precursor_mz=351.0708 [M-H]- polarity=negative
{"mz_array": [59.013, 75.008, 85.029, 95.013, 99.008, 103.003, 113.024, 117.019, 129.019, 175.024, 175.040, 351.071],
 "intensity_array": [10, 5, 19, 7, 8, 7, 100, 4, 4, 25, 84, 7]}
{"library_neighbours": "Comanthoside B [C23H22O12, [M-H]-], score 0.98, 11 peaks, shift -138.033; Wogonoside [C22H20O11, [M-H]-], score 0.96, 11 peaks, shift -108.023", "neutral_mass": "352.0794", "candidate_formulas": "C10H23ClFN2O4PS (-2.3 ppm), C8H17ClF3N6O2P (-3.0 ppm), C16H16O9 (-3.9 ppm), C18H18F2OS2 (+3.9 ppm); 65 CHNOPSFCl formulas within 5 ppm", "formula": "C16H16O9", "diagnostic_ions": "175.024 = glucuronate minus water; 113.024 = hexuronic-acid or hexose ring fragment; 59.013 = acetate or sugar cross-ring ion", "smiles": "Cc1cc(=O)oc2cc(OC3OC(C(=O)O)C(O)C(O)C3O)ccc12", "name": "4-Methylumbelliferylglucuronide", "instrument": "Orbitrap ID-X", "collision_energy": "NCE 20"}
